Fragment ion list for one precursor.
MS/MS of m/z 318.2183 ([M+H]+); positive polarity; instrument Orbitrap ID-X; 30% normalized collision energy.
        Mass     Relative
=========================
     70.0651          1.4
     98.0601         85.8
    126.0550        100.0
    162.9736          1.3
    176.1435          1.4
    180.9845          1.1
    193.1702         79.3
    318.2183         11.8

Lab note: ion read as [M+H]+, so M = 318.2183 - 1.0073 = 317.2110 Da.
Within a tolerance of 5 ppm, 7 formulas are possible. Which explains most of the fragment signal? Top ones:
C15H28FN3O3 -1.4 ppm, 99%
C18H27N3O2 +2.2 ppm, 99%
C16H32NO3P -3.0 ppm, 69%
C17H32ClNO2 -3.6 ppm, 32%
C13H28ClN7 +4.9 ppm, 30%
Tied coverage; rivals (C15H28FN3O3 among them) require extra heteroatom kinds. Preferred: C18H27N3O2, +2.2 ppm, RDBE 7.
Peak-by-peak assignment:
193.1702 C12H21N2+, loss of C6H7NO2
126.0550 C6H8NO2+, loss of C12H20N2
98.0601 C5H8NO+, loss of C13H20N2O
Pretty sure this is O=C1CCCN1CC(=O)N1N=C2CCCCC2C12CCCCC2 - formula checks out as C18H27N3O2.
